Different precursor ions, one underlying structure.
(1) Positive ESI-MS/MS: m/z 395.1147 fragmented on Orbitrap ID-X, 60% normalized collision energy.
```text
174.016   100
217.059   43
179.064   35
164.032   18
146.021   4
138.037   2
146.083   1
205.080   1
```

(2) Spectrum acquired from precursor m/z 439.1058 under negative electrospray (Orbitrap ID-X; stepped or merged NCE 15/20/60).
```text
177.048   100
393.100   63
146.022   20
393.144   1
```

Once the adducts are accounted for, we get 394.1074 from 395.1147 as [M+H]+, 394.1076 from 439.1058 as [M+HCOO]-.
{"formula": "C18H17F3N4OS", "fragments": "from the [M+H]+ precursor, 217.059 C9H8F3N2O+; 179.064 C9H11N2S+; 174.016 C7H3F3NO+; 146.021 C6H3F3N+", "smiles": "Cc1nn(CCNC(=O)c2ccc(C(F)(F)F)nc2)c(C)c1-c1ccsc1"}
